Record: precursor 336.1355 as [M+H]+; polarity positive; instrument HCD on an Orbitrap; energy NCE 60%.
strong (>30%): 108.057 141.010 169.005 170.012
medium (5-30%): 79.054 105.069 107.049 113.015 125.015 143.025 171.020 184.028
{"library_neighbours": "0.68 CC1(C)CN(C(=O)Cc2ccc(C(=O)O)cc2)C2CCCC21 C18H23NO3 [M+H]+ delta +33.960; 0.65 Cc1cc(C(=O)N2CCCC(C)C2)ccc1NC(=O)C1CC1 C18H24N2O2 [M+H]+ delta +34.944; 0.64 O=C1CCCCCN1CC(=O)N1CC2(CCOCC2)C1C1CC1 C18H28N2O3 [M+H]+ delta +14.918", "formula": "C18H22ClNO3", "diagnostic_ions": "125.015 = chlorobenzyl", "smiles": "CCOc1c(CNCC(O)c2ccccc2)cc(Cl)cc1OC", "name": "2-[(5-chloro-2-ethoxy-3-methoxybenzyl)amino]-1-phenylethanol"}
